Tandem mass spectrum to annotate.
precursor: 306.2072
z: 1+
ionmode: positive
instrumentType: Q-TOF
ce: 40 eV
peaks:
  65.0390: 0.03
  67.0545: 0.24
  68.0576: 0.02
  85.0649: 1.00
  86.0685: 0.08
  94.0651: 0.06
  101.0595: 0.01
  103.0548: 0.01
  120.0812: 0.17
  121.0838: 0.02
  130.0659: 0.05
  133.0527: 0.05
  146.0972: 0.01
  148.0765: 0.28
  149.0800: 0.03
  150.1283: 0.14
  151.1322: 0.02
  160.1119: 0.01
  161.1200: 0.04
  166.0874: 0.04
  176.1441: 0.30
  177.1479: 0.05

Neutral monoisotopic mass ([M+H]+): 306.2072 - 1.0073 = 305.1999 Da
There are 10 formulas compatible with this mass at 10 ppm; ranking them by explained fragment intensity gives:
C18H27NO3 +2.7 ppm, 92%
C16H24FN5 -5.4 ppm, 78%
C11H24FN7O2 +7.8 ppm, 74%
m/z 148.0765 unexplained by C16H24FN5; explained by C18H27NO3 as C9H10NO+.
Taking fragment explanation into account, C18H27NO3 ranks highest (+2.7 ppm; RDBE 6).
MS2 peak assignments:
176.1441 C12H18N+, loss of C6H10O3
150.1283 C10H16N+, loss of C8H12O3
148.0765 C9H10NO+, loss of C9H18O2
120.0812 C8H10N+, loss of C10H18O3
94.0651 C6H8N+, loss of C12H20O3
85.0649 C5H9O+, loss of C13H19NO2
67.0545 C5H7+, loss of C13H21NO3
Cleavage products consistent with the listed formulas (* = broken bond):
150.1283 *Nc1ccc(C(C)(C)C)cc1
148.0765 *c1ccc(NC(=O)C(*)C)cc1
94.0651 *Nc1ccc(*)cc1
85.0649 *CC1CCCO1
The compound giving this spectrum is N-(4-tert-butylphenyl)-2-[(oxolan-2-yl)methoxy]propanamide, C18H27NO3, SMILES CC(OCC1CCCO1)C(=O)Nc1ccc(C(C)(C)C)cc1.
